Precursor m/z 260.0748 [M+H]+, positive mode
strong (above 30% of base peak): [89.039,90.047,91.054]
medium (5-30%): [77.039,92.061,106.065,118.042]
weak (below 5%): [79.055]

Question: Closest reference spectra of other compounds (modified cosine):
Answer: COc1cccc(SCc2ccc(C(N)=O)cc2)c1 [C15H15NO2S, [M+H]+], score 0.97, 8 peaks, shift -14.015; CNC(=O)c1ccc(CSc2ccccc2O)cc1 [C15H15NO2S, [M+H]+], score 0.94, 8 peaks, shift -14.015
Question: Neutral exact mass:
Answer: 259.0667
Question: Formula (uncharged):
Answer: C14H13NO2S
Question: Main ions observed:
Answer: 118.042 C8H6O+; 106.065 C7H8N+; 91.054 C7H7+; 90.047 C7H6+; 89.039 C7H5+
Question: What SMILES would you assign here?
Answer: NC(=O)c1ccc(CSc2ccc(O)cc2)cc1
Question: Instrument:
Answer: Bruker timsTOF Pro 2
Question: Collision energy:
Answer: 60 eV
Question: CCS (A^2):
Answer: 164.4
